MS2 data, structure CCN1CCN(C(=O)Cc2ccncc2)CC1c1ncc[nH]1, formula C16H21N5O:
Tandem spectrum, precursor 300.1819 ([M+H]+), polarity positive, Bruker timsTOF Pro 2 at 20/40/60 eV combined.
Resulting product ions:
[65.0386,2] [C5H5+] [69.0445,4] [C3H5N2+] [83.0604,4] [C4H7N2+] [84.0680,16] [C4H8N2+] [84.0807,15] [C5H10N+] [92.0494,18] [C6H6N+] [97.0763,4] [C5H9N2+] [112.0996,10] [C6H12N2+] [113.1076,100] [C6H13N2+] [120.0447,59] [C7H6NO+] [181.1454,83] [C9H17N4+] [232.1447,24] [C13H18N3O+] [300.1811,3] [C16H22N5O+]
Ion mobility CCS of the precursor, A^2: 165.1
